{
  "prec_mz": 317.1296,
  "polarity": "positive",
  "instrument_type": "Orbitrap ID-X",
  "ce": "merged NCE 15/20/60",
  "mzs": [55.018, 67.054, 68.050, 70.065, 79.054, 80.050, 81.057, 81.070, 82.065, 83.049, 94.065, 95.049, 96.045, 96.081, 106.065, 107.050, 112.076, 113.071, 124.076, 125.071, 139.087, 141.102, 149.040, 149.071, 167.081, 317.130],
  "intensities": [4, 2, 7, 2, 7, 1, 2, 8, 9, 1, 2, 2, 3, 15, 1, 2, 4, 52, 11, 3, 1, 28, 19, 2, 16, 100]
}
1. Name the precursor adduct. [M+H]+
2. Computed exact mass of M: 316.1223
3. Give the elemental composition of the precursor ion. C17H18FN2O3+
4. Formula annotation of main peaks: 167.081 C8H11N2O2+; 149.040 C9H6FO+; 141.102 C7H13N2O+; 124.076 C7H10NO+; 113.071 C5H9N2O+; 96.081 C6H10N+; 82.065 C5H8N+; 81.070 C6H9+
5. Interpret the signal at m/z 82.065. C5H8N+
6. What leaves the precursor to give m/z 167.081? C9H7FO
7. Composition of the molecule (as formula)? C17H17FN2O3
8. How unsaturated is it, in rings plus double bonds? 10
9. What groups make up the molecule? amide; lactam; benzene ring; pyrrolidine; furan; aryl fluoride
10. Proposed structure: O=C1CC2(CCN(C(=O)Cc3coc4cc(F)ccc34)C2)CN1
